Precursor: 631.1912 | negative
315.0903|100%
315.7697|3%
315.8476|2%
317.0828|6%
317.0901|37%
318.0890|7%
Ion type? [2M-H]-. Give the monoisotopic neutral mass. 316.0990. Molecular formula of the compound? C14H18ClFN2O3. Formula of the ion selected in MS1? C28H35Cl2F2N4O6-. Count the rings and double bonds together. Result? 6. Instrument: Bruker timsTOF Pro 2. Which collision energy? 20 eV. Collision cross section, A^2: 248.8.
